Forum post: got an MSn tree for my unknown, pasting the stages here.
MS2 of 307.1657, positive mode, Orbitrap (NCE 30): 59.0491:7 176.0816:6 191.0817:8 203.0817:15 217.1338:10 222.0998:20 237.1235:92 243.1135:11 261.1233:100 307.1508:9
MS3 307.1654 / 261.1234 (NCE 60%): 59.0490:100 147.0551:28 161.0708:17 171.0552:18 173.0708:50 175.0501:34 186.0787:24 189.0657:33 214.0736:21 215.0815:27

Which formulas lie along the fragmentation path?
C16H23N2O4+, minus C2H6O gives C14H17N2O3+
Adduct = [M+H]+
Formula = C16H22N2O4
Smiles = CCOC(=O)Nc1ccc2c(c1)N(CC)C(=O)C(C)(C)CO2
